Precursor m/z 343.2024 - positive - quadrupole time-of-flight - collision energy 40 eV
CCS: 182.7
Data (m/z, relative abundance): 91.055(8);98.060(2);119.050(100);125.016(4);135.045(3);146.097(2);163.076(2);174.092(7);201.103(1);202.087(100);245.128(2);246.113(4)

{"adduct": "[M+H]+", "neutral_mass": "342.1943", "precursor_ion": "C20H27N2O3+", "fragments": "202.087 C12H12NO2+, 119.050 C8H7O+, 91.055 C7H7+", "diagnostic_ions": "91.055 = benzyl/tropylium", "formula": "C20H26N2O3", "rdbe": "9", "groups": "amide, lactam, benzene ring, morpholine", "smiles": "C1(=O)CCCN1Cc1cccc(C(=O)N2CCOC3CCCCC32)c1", "name": "1-{[3-(octahydro-2H-1,4-benzoxazine-4-carbonyl)phenyl]methyl}pyrrolidin-2-one"}
